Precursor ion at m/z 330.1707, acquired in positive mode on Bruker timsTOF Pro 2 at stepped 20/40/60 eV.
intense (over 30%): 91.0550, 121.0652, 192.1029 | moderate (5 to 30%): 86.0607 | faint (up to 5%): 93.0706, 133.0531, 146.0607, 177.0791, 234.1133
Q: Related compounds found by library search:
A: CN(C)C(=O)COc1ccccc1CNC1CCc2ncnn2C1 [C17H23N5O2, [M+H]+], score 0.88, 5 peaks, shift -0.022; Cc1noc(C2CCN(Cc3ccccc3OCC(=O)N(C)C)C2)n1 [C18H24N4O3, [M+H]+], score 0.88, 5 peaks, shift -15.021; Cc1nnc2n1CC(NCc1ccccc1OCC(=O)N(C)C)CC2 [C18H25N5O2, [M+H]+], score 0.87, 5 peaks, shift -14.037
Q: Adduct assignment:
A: [M+H]+
Q: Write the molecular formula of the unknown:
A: C19H23NO4
Q: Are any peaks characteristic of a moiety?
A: 91.0550 = benzyl/tropylium
Q: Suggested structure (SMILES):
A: CCc1ccc(C2COCCN2C(=O)Cc2ccccc2OC)o1
